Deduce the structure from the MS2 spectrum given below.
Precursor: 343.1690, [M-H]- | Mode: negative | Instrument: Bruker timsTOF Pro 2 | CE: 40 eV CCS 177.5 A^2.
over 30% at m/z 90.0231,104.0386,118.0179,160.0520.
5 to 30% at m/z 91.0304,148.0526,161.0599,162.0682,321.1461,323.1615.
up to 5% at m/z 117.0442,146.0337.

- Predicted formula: C17H21FN6O
- Deduced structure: CN(CC1CC(F)CN1Cc1cnn(C)c1)C(=O)c1cc(C#N)c[nH]1
